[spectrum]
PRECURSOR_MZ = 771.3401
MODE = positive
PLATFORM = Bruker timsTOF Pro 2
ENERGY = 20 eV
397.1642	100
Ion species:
[2M+Na]+
Neutral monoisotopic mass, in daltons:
374.1743
So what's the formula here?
C22H22N4O2
Sum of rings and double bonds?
14
